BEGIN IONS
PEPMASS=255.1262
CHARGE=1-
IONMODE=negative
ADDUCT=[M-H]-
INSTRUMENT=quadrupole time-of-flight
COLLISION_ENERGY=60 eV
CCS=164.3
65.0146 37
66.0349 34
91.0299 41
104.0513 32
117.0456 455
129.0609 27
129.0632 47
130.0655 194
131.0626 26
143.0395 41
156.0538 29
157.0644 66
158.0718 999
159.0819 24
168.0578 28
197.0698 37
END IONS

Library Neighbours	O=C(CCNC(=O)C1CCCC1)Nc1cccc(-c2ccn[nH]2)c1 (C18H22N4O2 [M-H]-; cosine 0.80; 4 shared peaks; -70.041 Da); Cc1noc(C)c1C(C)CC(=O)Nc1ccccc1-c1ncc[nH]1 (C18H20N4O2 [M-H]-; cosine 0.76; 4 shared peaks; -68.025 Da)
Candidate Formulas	C14H16N4O (+4.2 ppm), C10H22ClFN2O2 (-7.4 ppm), C13H20O5 (+9.4 ppm); 13 CHNOPSFCl formulas within 10 ppm
Formula	C14H16N4O
Smiles	O=C(Nc1cccc(-c2cc[nH]n2)c1)C1CCNC1
